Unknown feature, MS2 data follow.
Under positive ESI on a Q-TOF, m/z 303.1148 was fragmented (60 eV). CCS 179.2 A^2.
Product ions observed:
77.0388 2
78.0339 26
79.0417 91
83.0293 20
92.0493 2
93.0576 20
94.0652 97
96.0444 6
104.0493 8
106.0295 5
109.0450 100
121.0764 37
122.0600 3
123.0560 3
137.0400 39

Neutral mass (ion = [M+H]+): 303.1148 - 1.0073 = 302.1075 Da.
50 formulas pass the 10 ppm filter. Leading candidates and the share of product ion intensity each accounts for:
C9H15FN8OS +0.6 ppm, 100%
C13H16F2N2O4 -1.0 ppm, 100%
C16H15FN2O3 +2.8 ppm, 100%
C11H16ClFN6O +5.7 ppm, 100%
Explained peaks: C16H15FN2O3 ties C13H16F2N2O4. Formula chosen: C16H15FN2O3 (+2.8 ppm, RDBE 10).
Sub-formulas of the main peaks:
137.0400 C8H6FO+, loss of C8H10N2O2
121.0764 C7H9N2+, loss of C9H7FO3
109.0450 C7H6F+, loss of C9H10N2O3; fluorobenzyl
79.0417 C5H5N+, loss of C11H11FNO3
78.0339 C5H4N+, loss of C11H12FNO3
Result: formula C16H15FN2O3, SMILES Cc1cc(F)cc(C(=O)OCCNC(=O)c2ccncc2)c1
